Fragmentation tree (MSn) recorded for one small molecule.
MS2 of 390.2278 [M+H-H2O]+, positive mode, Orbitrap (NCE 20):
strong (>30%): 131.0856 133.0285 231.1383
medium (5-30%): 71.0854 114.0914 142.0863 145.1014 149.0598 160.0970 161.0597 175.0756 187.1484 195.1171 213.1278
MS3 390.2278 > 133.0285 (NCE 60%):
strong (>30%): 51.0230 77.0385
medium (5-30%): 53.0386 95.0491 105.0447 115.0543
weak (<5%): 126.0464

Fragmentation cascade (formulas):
C22H32NO5+ -(C14H27NO3)-> C8H5O2+
1. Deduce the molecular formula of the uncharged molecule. C22H33NO6
2. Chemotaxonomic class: Organoheterocyclic compounds / Naphthofurans
3. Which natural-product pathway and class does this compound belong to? Terpenoids; Sesquiterpenoids; Drimane sesquiterpenoids
4. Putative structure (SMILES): O1CC2(O)C(=CCC3C(C)(C)CCC(OC(=O)C(NC(C)=O)C(C)C)C32C)C1=O
5. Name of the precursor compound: Berkedrimane B
6. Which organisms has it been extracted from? Penicillium solitum
